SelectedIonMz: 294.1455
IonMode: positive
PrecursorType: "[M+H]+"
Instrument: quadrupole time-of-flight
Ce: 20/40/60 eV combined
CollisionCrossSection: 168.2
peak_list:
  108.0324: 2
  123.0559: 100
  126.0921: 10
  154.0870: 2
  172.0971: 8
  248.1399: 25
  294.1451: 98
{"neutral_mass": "293.1376", "precursor_ion": "C14H20N3O4+", "fragments": "248.1399 C13H18N3O2+, 126.0921 C7H12NO+, 123.0559 C6H7N2O+", "neutral_losses": "CH2O2 (formic acid (or H2O + CO)) to 248.1399", "formula": "C14H19N3O4", "rdbe": "7", "groups": "carboxylic acid, amide, pyrrolidine, pyrazole", "smiles": "CCc1cc(C(=O)N2CC3COCCC3(C(=O)O)C2)n[nH]1"}
